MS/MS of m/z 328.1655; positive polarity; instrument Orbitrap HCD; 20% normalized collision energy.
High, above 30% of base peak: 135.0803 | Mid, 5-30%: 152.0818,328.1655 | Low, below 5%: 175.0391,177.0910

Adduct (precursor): [M+H]+. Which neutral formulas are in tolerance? C18H21N3O3 (-0.2 ppm), C14H25F3NO2P (+2.2 ppm), C11H21N9OS (-2.3 ppm), C12H22N7O2P (+2.9 ppm); 17 CHNOPSFCl formulas within 5 ppm. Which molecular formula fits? C18H21N3O3. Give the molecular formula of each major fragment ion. 152.0818 C7H10N3O+, 135.0803 C9H11O+. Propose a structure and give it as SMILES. c1ccc(OC)c(C(C)Cc2nc(-c3coc(CCC)n3)no2)c1. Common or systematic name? 5-[2-(2-methoxyphenyl)propyl]-3-(2-propyl-1,3-oxazol-4-yl)-1,2,4-oxadiazole.
